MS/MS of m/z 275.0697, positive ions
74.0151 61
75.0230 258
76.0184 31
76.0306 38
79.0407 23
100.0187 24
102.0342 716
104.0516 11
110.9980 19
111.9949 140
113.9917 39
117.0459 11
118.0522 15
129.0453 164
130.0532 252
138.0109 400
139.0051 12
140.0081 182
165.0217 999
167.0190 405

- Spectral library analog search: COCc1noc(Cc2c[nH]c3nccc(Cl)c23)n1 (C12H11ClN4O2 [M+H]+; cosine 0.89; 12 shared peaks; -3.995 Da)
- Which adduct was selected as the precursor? [M+H-CH3OH]+
- Formula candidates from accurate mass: C14H15ClN4O2 (+0.9 ppm), C13H15N4O3P (+1.5 ppm), C10H21F2O4PS (+6.6 ppm), C9H21ClFN2O4P (-8.2 ppm); 67 CHNOPSFCl formulas within 10 ppm
- Candidate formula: C14H15ClN4O2
- Write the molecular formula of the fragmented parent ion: C13H12ClN4O+
- IHD? 9
- Write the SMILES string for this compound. COC(C)(C)c1noc(Cc2c[nH]c3nccc(Cl)c23)n1
- Which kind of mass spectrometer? Bruker timsTOF Pro 2
- Collision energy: 60 eV
- Collision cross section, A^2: 155.4
